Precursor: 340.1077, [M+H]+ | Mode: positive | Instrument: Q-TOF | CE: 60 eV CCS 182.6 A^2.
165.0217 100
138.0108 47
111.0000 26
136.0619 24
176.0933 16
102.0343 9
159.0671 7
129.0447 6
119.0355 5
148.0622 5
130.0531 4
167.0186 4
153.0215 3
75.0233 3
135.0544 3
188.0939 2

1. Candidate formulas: C16H14ClN7 (+1.5 ppm), C10H18FN5O5S (-2.5 ppm), C11H19F5NO3P (-5.4 ppm), C19H12F3N3 (+6.2 ppm), C15H21ClF3NS (-9.2 ppm); 72 CHNOPSFCl formulas within 10 ppm
2. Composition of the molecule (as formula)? C16H14ClN7
3. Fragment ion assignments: 176.0933 C8H10N5+, 165.0217 C8H6ClN2+, 159.0671 C8H7N4+, 148.0622 C6H6N5+, 136.0619 C5H6N5+, 129.0447 C8H5N2+, 119.0355 C5H3N4+, 102.0343 C7H4N+
4. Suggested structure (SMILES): Clc1ccc2[nH]c(CNc3ncnc4c3ncn4C3CC3)nc2c1
